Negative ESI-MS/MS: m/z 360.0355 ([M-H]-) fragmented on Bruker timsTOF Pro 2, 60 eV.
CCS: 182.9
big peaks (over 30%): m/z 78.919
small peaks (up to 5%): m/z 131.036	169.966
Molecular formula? C16H16BrN3O2. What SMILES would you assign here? Cc1c(NCC(=O)Nc2ccc(Br)cc2)cccc1C(N)=O.
